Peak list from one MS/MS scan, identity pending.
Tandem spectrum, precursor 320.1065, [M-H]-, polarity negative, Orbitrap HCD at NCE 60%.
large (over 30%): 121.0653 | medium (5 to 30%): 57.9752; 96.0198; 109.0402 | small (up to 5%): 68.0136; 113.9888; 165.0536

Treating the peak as [M-H]- leaves a neutral of 320.1065 + 1.0073 = 321.1138 Da.
Tolerance 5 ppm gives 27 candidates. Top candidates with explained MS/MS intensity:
C10H20ClN7OS -0.3 ppm, 100%
C9H20N7O2PS +0.3 ppm, 100%
C15H19N3O3S -2.9 ppm, 100%
C13H18F3N3OS +4.7 ppm, 98%
Equal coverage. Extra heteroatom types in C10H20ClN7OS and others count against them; C15H19N3O3S stands (-2.9 ppm, RDBE 8).
Consistent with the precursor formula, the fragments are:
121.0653 C8H9O-, loss of C7H9N3O2S
113.9888 C3H2N2OS-, loss of C12H16NO2
57.9752 CNS-, loss of C14H18N2O3
Substructures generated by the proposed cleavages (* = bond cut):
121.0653 *Oc1c(C)cccc1C
113.9888 *CC(=O)NNC(*)=S
This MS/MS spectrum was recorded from Cc1cccc(C)c1OCC(=O)NNC(=S)NC(=O)C1CC1, which has the formula C15H19N3O3S.
